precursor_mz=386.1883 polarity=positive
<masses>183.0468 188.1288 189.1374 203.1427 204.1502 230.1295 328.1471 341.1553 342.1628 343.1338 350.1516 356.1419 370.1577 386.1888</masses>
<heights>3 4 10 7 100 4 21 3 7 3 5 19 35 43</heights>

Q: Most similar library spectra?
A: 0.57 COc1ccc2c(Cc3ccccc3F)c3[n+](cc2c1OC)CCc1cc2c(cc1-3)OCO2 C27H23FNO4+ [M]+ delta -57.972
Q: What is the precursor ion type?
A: [M+H]+
Q: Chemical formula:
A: C21H24FN3O3
Q: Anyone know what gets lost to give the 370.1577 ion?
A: CH4
Q: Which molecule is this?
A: N-(2-tert-butyl-1-methyl-1H-1,3-benzodiazol-5-yl)-6-fluoro-2,3-dimethoxybenzamide
Q: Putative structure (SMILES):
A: COc1ccc(F)c(C(=O)Nc2ccc3c(c2)nc(C(C)(C)C)n3C)c1OC
Q: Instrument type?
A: Bruker timsTOF Pro 2
Q: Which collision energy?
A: 40 eV
Q: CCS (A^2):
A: 202.1
